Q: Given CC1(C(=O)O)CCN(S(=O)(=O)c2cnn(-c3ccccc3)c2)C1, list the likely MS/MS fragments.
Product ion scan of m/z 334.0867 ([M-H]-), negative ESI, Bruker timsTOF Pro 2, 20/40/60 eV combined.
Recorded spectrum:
92.0501 15 C6H6N-
116.0510 7
141.0460 17 C9H5N2-
143.0615 80 C9H7N2-
207.0227 3 C9H7N2O2S-
222.0333 7 C9H8N3O2S-
263.0852 3
290.0968 100 C14H16N3O2S-
334.0865 90 C15H16N3O4S-
